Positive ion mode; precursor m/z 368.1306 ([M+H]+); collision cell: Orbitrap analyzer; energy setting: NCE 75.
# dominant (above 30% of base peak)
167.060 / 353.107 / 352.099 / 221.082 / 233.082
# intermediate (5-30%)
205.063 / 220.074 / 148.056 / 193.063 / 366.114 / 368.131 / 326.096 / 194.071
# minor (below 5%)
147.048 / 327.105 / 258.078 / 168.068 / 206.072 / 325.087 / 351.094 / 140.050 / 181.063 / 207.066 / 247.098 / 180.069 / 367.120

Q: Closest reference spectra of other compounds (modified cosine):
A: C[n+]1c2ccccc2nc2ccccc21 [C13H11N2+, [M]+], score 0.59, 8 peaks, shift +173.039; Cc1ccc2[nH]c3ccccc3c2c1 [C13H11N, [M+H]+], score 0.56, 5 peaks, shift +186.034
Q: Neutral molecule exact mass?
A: 367.1233
Q: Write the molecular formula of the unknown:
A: C22H14FN5
Q: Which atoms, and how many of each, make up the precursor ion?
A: C22H15FN5+
Q: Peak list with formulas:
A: 353.107 C21H12FN5+, 352.099 C21H11FN5+, 221.082 C13H9N4+
Q: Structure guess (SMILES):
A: Cc1[nH]c2ccc(F)cc2c1-c1nc2c3cccnc3c3ncccc3c2[nH]1
